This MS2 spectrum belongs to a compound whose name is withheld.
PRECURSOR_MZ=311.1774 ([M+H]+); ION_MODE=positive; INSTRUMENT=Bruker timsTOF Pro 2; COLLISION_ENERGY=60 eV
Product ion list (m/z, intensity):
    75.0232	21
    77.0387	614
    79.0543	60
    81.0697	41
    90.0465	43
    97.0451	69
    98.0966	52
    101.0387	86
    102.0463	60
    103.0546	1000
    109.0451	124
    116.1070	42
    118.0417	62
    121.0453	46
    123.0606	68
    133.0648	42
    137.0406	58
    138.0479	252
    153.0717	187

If [M+H]+ is correct, the neutral compound is 311.1774 - 1.0073 = 310.1701 Da.
Filtering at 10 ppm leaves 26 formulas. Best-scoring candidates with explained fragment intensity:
C16H23FN2O3 +2.7 ppm, 100%
C14H20F2N6 -5.2 ppm, 81%
C19H22N2O2 +6.4 ppm, 81%
C24H22 -6.5 ppm, 74%
C14H23ClN6 +9.2 ppm, 73%
The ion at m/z 137.0406 discriminates the candidates: C16H23FN2O3 gives C8H6FO+, while C14H20F2N6 offers no subformula.
Scoring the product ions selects C16H23FN2O3 (mass error +2.7 ppm, RDBE 6).
MS2 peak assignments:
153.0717 C9H10FO+, loss of C7H14N2O2
138.0479 C8H7FO+, loss of C8H17N2O2
123.0606 C8H8F+, loss of C8H16N2O3
118.0417 C8H6O+, loss of C8H18FN2O2
109.0451 C7H6F+, loss of C9H18N2O3; fluorobenzyl
103.0546 C8H7+, loss of C8H17FN2O3
101.0387 C8H5+, loss of C8H19FN2O3
97.0451 C6H6F+, loss of C10H18N2O3
77.0387 C6H5+, loss of C10H19FN2O3; phenyl
Which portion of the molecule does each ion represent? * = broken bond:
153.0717 *C(C)c1c(F)cccc1OC
123.0606 *c1cccc(F)c1C(*)C
97.0451 *c1cccc(F)c1*
Everything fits Fc1cccc(OC)c1C(C)NC(=O)N1CCC(CO)CC1, a C16H23FN2O3 molecule.
Stereochemistry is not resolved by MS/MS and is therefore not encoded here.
